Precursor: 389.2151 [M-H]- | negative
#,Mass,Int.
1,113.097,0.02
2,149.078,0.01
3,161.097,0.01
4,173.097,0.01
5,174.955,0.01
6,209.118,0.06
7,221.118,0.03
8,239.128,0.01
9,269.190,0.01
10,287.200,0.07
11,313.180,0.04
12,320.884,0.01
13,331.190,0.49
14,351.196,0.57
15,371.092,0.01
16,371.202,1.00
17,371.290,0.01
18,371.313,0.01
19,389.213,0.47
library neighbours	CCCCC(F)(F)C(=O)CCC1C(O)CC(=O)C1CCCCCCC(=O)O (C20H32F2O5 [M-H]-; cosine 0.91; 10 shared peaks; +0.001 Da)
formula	C20H32F2O5
fragments	313.180 C20H25O3-, 221.118 C13H17O3-, 209.118 C12H17O3-
rdbe	4
groups	carboxylic acid; ketone; alcohol
smiles	CCCCC(F)(F)C1(O)CCC2C(CC(=O)C2CCCCCCC(=O)O)O1
name	Lubiprostone
instrument	Orbitrap ID-X
collision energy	NCE 15%
